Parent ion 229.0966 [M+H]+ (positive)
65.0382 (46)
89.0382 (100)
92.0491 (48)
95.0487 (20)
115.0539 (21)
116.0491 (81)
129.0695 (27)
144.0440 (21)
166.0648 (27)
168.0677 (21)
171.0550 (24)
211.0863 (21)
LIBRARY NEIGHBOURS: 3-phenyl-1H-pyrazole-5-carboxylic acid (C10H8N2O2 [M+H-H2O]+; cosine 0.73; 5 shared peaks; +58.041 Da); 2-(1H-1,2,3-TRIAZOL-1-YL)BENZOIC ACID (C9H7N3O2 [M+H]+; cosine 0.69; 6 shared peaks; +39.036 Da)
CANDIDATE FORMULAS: C8H13ClN6 (+1.3 ppm), C13H12N2O2 (-2.4 ppm), C8H12F4N2O (+3.3 ppm), C5H14ClFN6O (-3.7 ppm), C6H9FN8O (+4.3 ppm); 6 CHNOPSFCl formulas within 5 ppm
FORMULA: C13H12N2O2
SMILES: O=C(O)c1ccccc1-n1ccc(C2CC2)n1
INSTRUMENT: Orbitrap ID-X
COLLISION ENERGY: NCE 60%
